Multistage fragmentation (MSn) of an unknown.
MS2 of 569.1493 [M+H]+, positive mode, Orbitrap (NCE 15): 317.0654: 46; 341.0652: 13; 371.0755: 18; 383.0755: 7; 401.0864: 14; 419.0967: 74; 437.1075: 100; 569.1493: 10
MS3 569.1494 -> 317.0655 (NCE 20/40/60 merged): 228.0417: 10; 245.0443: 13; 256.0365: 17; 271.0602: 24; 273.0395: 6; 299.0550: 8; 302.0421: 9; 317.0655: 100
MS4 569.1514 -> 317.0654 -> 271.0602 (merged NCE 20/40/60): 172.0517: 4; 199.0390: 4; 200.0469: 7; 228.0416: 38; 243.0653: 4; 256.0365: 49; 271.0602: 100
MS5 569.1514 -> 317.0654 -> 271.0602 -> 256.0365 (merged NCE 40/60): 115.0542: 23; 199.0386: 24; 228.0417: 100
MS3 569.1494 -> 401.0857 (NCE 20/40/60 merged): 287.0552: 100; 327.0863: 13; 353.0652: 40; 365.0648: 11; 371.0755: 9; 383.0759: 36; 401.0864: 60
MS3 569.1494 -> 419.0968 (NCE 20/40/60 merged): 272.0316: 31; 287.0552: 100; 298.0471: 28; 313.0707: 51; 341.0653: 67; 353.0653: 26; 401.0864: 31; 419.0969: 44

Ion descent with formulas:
C25H29O15+ -(C9H16O8)-> C16H13O7+ -(CH2O2)-> C15H11O5+ -(CH3)-> C14H8O5+
C25H29O15+ -(C5H12O6)-> C20H17O9+
C25H29O15+ -(C5H10O5)-> C20H19O10+
FORMULA	C25H28O15
SMILES	COc1cc2c(=O)c3c(O)c(C4OC(CO)C(O)C(O)C4OC4OCC(O)(CO)C4O)c(O)cc3oc2cc1O
NAME	Polygalaxanthone XI
REPORTED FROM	Polygala tenuifolia
